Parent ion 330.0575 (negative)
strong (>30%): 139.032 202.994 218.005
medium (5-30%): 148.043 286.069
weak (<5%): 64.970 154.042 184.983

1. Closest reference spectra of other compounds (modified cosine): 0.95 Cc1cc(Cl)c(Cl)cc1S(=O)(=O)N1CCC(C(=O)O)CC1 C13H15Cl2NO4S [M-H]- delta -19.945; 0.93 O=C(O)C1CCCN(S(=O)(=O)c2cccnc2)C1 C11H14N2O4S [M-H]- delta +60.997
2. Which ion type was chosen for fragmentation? [M-H]-
3. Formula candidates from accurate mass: C14H18ClNO4S (+0.8 ppm), C8H10F5N7S (+2.8 ppm), C18H10ClN5 (+7.0 ppm); 78 CHNOPSFCl formulas within 10 ppm
4. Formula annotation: C14H18ClNO4S
5. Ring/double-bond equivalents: 6
6. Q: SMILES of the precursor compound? Cc1cc(S(=O)(=O)N2CCC(C(=O)O)CC2)c(C)cc1Cl
7. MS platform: Bruker timsTOF Pro 2
8. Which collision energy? 40 eV
9. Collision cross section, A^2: 173.4
